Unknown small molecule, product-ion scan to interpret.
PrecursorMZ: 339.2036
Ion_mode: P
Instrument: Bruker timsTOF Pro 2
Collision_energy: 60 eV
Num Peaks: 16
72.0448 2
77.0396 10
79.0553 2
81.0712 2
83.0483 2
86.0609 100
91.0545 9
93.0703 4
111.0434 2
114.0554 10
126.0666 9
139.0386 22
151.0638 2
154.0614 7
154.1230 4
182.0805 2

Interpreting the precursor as [M+H]+ gives M = 339.2036 - 1.0073, i.e. 338.1963 Da.
Candidate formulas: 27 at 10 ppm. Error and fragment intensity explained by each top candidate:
C16H26N4O4 +2.7 ppm, 100%
C14H28F2N4OS +3.4 ppm, 95%
C11H24F2N8O2 -8.0 ppm, 92%
C16H26N4O4 was retained as the molecular formula: +2.7 ppm, RDBE 6, best fragment agreement.
Main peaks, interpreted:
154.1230 C9H16NO+, loss of C7H11N3O3
154.0614 C6H8N3O2+, loss of C10H19NO2
126.0666 C5H8N3O+, loss of C11H19NO3
114.0554 C5H8NO2+, loss of C11H19N3O2
93.0703 C7H9+, loss of C9H18N4O4
91.0545 C7H7+, loss of C9H20N4O4
86.0609 C4H8NO+, loss of C12H19N3O3
77.0396 C6H5+, loss of C10H22N4O4
Substructure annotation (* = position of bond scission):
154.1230 *C1CCCC1C1COCCN1*
154.0614 *C(=O)Nc1cn(C)nc1OC
126.0666 *Nc1cn(C)nc1OC
114.0554 *C(=O)N1CCOCC1*
The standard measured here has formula C16H26N4O4 and structure COc1nn(C)cc1NC(=O)N1CCOCC1C1CCCC1OC.
